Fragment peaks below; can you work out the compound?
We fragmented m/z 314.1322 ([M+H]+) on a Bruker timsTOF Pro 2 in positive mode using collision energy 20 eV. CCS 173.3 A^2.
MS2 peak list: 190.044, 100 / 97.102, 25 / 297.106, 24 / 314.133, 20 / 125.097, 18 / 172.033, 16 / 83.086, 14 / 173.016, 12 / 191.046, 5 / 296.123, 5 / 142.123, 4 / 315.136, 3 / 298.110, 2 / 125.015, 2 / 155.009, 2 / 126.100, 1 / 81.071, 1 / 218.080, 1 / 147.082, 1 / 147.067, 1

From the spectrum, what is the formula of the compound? C16H21ClFNO2
Any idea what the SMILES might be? CC1(CC(=O)NC(CO)c2cccc(Cl)c2F)CCCC1
